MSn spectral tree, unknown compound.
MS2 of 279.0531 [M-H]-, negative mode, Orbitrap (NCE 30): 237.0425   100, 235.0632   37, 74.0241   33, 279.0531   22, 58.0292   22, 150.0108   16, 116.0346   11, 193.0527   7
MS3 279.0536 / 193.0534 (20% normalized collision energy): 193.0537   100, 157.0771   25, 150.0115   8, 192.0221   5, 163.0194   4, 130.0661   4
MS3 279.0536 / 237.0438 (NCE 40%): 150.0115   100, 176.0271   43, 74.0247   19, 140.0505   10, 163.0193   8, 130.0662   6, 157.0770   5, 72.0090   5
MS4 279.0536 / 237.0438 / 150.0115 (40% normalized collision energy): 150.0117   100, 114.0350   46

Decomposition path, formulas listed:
C13H12ClN2O3-, minus C3H2O3 gives C10H10ClN2-
C13H12ClN2O3-, minus C2H2O gives C11H10ClN2O2-, minus C3H5NO2 gives C8H5ClN-
1. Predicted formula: C13H13ClN2O3
2. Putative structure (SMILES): CC(=O)NC(Cc1c[nH]c2c(Cl)cccc12)C(=O)O
